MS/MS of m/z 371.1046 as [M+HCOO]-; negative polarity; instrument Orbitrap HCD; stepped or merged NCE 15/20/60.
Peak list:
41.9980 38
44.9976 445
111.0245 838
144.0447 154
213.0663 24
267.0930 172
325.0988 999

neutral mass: 326.1067
precursor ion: C19H16FN2O5-
fragments: 325.0988 C18H14FN2O3-, 41.9980 CNO-
neutral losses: CH2O2 (formic acid from the adduct) to 325.0988
diagnostic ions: 41.9980 = cyanate
formula: C18H15FN2O3
rdbe: 12
groups: amide; benzene ring; pyridine; furan; aryl fluoride
smiles: O=C(COc1ccc(F)cc1)NCc1ccnc(-c2ccco2)c1
